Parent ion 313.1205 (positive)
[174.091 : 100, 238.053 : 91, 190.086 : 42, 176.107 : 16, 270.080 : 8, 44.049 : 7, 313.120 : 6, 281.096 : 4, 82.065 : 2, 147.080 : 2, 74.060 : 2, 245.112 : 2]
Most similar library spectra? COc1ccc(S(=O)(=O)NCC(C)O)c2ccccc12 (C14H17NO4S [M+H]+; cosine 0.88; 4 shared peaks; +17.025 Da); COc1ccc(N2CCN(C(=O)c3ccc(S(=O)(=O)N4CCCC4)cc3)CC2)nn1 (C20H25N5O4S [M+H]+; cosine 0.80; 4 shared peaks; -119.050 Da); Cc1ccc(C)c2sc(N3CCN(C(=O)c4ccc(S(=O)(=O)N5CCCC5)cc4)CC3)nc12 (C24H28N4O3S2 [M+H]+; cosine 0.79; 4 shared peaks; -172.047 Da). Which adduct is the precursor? [M+H]+. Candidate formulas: C15H21FN2S2 (+0.7 ppm), C9H21ClN6O2S (-1.0 ppm), C16H21ClO4 (+1.2 ppm), C15H21O5P (+1.8 ppm), C14H20N2O4S (-3.7 ppm); 26 CHNOPSFCl formulas within 5 ppm. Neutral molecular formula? C14H20N2O4S. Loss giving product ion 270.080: C2H5N. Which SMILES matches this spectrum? COCCNS(=O)(=O)c1ccc(N2CCCCC2=O)cc1. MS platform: Orbitrap ID-X. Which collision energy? 30% (normalized).
